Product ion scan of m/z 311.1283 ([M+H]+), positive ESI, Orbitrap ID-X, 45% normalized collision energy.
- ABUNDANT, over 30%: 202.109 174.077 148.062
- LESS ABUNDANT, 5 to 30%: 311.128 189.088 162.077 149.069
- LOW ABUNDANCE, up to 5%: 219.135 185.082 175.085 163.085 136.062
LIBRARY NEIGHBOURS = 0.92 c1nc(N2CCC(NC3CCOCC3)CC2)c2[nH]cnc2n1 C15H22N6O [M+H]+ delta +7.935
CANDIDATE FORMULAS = C12H18N6O2S (-0.6 ppm), C11H20ClFN4O3 (+0.7 ppm), C17H20F2OS (+2.4 ppm); 20 CHNOPSFCl formulas within 5 ppm
FORMULA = C12H18N6O2S
FRAGMENTS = 202.109 C10H12N5+; 189.088 C8H9N6+; 174.077 C8H8N5+; 149.069 C6H7N5+; 148.062 C6H6N5+
DIAGNOSTIC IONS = 136.062 = protonated adenine
SMILES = O=S(=O)(CC)NC1CCN(c2ncnc3nc[nH]c23)CC1
